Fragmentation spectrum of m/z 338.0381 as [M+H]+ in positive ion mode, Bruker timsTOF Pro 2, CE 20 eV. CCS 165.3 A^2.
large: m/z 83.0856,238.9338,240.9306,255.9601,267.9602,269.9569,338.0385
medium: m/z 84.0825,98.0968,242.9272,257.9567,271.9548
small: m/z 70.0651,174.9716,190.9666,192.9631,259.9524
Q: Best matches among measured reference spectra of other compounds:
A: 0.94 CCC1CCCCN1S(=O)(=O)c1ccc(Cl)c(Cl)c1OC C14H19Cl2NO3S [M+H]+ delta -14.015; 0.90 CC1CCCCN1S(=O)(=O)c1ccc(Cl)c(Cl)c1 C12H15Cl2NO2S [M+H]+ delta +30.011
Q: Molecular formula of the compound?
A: C13H17Cl2NO3S
Q: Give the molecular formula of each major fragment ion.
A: 267.9602 C8H8Cl2NO3S+; 255.9601 C7H8Cl2NO3S+; 238.9338 C7H5Cl2O3S+; 98.0968 C6H12N+; 83.0856 C6H11+
Q: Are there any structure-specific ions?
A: 84.0825 = tetrahydropyridinium (piperidine type)
Q: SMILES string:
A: COc1c(S(=O)(=O)N2CCCCC2C)ccc(Cl)c1Cl
Q: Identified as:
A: 1-(3,4-dichloro-2-methoxybenzenesulfonyl)-2-methylpiperidine
